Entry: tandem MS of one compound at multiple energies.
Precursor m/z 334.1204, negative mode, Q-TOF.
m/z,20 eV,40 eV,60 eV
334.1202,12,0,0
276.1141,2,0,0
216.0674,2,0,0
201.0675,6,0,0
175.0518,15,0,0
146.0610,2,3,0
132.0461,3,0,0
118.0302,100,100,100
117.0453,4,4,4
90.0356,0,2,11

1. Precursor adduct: [M-H]-
2. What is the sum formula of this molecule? C19H17N3O3
3. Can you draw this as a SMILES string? N#Cc1ccccc1OCC(=O)NCC1CC(=O)Nc2ccccc21
4. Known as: 2-(2-cyanophenoxy)-N-[(2-oxo-1,2,3,4-tetrahydroquinolin-4-yl)methyl]acetamide
